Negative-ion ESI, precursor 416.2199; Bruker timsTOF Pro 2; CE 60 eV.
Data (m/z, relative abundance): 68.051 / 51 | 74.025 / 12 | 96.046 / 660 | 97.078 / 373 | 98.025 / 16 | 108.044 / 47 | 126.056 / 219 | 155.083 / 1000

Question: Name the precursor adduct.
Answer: [M+HCOO]-
Question: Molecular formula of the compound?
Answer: C21H29N3O3
Question: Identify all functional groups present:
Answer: lactam; urea; benzene ring; piperidine
Question: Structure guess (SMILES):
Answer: O=C1COC2(CCN(C(=O)NCC3(Cc4ccccc4)CCCC3)CC2)N1
